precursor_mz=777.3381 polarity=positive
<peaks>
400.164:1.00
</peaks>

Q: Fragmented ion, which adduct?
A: [2M+Na]+
Q: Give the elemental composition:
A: C22H23N3O3
Q: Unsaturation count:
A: 13
Q: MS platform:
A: Bruker timsTOF Pro 2
Q: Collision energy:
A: 20 eV
Q: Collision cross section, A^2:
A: 254.3
